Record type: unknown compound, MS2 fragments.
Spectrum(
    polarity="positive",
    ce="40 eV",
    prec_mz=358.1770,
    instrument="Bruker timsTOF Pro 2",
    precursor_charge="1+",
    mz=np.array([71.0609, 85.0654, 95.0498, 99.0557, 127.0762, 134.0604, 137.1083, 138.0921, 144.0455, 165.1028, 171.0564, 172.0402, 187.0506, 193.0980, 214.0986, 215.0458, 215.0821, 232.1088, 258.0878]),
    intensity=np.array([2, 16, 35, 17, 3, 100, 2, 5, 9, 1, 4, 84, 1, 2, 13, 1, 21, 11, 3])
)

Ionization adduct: [M+H]+
State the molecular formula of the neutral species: C19H23N3O4
Groups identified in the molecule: amide; lactam; methoxy; benzene ring; piperazine
Predicted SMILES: COC1(CC(=O)N2CCNC(=O)C2Cc2nc3ccccc3o2)CCC1
